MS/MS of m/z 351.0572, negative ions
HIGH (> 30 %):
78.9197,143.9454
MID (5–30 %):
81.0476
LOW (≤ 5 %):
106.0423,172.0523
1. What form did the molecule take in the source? [M-H]-
2. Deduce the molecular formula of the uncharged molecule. C13H17BrN6O
3. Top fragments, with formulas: 143.9454 C4H3BrN-; 81.0476 C4H5N2-; 78.9197 Br-
4. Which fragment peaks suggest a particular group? 78.9197 = bromide
5. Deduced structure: CCn1cc(Br)cc1C(=O)NC1CNCC1n1ccnn1
6. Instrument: Bruker timsTOF Pro 2
7. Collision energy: 60 eV
8. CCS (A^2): 173.1
